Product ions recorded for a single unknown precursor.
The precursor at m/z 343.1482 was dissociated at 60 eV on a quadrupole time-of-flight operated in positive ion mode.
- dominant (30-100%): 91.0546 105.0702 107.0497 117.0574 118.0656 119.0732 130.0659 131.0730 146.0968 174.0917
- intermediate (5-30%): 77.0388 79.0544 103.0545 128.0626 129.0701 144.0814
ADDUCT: [M+H]+
FORMULA: C19H22N2O2S
SMILES: CS(=O)c1ccc(CNCc2cccc(N3CCCC3=O)c2)cc1
